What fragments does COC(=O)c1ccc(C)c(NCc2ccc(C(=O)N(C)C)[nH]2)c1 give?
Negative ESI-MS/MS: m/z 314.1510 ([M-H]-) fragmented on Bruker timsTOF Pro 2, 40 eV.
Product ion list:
strong (>30%): 105.0584 149.0482 164.0719
